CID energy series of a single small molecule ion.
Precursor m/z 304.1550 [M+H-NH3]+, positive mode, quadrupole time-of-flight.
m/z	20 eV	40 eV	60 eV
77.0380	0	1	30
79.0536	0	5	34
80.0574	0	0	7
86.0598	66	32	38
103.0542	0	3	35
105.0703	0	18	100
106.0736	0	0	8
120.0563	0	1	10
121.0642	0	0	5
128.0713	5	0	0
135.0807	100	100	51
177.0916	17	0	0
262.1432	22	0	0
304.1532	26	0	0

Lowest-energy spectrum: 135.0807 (C9H11O+) on top. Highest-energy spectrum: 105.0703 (C8H9+) on top.
Product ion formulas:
262.1432 C15H20NO3+, 177.0916 C11H13O2+, 135.0807 C9H11O+, 105.0703 C8H9+, 103.0542 C8H7+, 86.0598 C4H8NO+, 79.0536 C6H7+, 77.0380 C6H5+
Which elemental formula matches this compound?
C17H24N2O4
Enter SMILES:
COc1ccccc1C(C)CC(=O)N1CCOCC1CC(N)=O
